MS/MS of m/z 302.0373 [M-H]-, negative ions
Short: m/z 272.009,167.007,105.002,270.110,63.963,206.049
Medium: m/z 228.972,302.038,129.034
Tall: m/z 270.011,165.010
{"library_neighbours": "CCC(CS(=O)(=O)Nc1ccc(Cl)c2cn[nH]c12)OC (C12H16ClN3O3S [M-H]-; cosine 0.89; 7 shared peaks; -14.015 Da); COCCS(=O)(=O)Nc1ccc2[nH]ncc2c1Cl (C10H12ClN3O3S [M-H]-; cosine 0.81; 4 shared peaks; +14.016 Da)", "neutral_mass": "303.0444", "candidate_formulas": "C11H14ClN3O3S (+0.5 ppm), C12H9F4N3S (-2.5 ppm), C7H15FN3O5PS (-2.7 ppm); 56 CHNOPSFCl formulas within 10 ppm", "formula": "C11H14ClN3O3S", "smiles": "COC(C)CS(=O)(=O)Nc1cc(Cl)cc2cn[nH]c12", "instrument": "Bruker timsTOF Pro 2", "collision_energy": "stepped 20/40/60 eV", "ccs": "161.9"}
